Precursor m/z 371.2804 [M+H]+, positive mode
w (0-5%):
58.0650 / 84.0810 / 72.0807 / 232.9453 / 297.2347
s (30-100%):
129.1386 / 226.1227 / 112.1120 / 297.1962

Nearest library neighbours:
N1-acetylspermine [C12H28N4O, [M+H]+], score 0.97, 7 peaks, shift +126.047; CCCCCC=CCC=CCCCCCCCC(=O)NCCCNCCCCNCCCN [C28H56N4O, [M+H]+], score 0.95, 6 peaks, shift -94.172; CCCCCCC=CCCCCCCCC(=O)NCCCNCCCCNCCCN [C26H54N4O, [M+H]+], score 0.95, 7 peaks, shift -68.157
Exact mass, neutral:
370.2733
Formula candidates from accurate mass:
C22H34N4O (-0.4 ppm), C22H42S2 (+0.9 ppm), C21H38O5 (+3.2 ppm), C19H35FN4O2 (-3.5 ppm); 9 CHNOPSFCl formulas within 5 ppm
Write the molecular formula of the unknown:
C22H34N4O
Write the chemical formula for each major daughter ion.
297.1962 C19H25N2O+, 226.1227 C15H16NO+, 129.1386 C7H17N2+, 112.1120 C7H14N+, 84.0810 C5H10N+, 72.0807 C4H10N+, 58.0650 C3H8N+
Which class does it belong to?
Benzenoids / Naphthalenes
Proper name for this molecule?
Naspm
Candidate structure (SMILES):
C(CCCNCCCN)NCCCNC(=O)Cc1cccc2ccccc12
Instrument:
Orbitrap ID-X
CE:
30% (normalized)
